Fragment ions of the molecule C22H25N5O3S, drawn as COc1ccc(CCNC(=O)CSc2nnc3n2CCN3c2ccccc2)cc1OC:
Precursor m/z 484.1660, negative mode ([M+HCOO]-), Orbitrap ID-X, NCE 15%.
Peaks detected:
44.9976 100
216.0471 7
438.1606 54 C22H24N5O3S-
